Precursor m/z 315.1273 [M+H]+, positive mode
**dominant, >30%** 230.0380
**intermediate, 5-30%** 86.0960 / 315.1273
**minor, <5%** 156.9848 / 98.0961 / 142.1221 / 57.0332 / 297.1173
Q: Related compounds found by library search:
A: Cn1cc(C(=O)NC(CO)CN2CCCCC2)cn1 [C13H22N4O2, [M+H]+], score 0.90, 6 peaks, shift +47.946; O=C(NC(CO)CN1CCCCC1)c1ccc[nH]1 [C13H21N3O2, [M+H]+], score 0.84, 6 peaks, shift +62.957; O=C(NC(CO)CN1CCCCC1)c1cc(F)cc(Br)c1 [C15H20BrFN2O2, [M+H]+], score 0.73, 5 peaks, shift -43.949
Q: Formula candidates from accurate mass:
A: C15H20ClFN2O2 (+0.9 ppm), C12H21ClF2N2O3 (-2.7 ppm), C9H15FN10S (+4.6 ppm); 23 CHNOPSFCl formulas within 5 ppm
Q: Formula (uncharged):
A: C15H20ClFN2O2
Q: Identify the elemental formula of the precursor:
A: C15H21ClFN2O2+
Q: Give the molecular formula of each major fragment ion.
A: 230.0380 C10H10ClFNO2+, 156.9848 C7H3ClFO+, 98.0961 C6H12N+, 86.0960 C5H12N+
Q: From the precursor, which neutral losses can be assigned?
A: C5H11N (piperidine) to 230.0380
Q: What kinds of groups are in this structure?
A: amide; alcohol; tertiary amine; benzene ring; piperidine; aryl fluoride; aryl chloride
Q: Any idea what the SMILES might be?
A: O=C(NC(CO)CN1CCCCC1)c1cc(F)cc(Cl)c1
Q: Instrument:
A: Orbitrap ID-X
Q: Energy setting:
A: NCE 30%
